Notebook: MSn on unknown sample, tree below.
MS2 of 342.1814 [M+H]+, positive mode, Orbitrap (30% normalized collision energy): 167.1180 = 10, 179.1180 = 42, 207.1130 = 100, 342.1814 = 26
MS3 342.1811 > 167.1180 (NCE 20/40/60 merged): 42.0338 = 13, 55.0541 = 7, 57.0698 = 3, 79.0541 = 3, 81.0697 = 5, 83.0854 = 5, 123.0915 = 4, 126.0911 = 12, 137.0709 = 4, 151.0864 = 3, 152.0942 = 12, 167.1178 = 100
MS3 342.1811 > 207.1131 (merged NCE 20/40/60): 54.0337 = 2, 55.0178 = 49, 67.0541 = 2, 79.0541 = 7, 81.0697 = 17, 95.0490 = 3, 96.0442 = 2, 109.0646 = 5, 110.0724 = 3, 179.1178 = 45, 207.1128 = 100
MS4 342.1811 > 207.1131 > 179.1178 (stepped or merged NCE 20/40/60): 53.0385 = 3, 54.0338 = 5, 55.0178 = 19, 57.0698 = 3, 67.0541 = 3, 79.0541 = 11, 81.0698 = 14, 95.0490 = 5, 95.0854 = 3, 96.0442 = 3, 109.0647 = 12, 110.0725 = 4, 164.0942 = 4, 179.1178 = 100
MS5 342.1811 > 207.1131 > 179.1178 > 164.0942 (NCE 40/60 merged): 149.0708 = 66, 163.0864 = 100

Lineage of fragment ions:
C19H24N3O3+ -(C10H9NO2)-> C9H15N2O+
C19H24N3O3+ -(C8H9NO)-> C11H15N2O2+ -(CO)-> C10H15N2O+ -(CH3)-> C9H12N2O+
1. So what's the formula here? C19H23N3O3
2. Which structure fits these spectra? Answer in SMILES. CC(=O)c1cccc(NC(=O)Cn2c(C)nc(C(C)(C)C)cc2=O)c1
